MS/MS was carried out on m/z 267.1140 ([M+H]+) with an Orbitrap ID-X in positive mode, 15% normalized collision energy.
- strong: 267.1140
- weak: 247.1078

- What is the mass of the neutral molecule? 266.1067
- Determine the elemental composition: C13H15FN2O3
- Hydrogen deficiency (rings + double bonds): 7
- 2D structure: O=C(O)c1cncc(C(=O)NC2CCCCC2F)c1
